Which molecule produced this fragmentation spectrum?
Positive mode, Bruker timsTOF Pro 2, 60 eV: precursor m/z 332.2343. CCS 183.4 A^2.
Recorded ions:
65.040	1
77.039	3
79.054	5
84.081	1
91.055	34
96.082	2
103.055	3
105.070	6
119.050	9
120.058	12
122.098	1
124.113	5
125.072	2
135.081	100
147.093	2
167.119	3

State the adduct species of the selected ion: [M+H]+. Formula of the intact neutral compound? C19H29N3O2. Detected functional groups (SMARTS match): methoxy, tertiary amine, urea, benzene ring, piperidine. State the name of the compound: 1-(1-cyclopropylpiperidin-4-yl)-3-[(4-methoxy-3-methylphenyl)methyl]-3-methylurea. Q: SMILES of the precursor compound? COc1ccc(CN(C)C(=O)NC2CCN(C3CC3)CC2)cc1C.
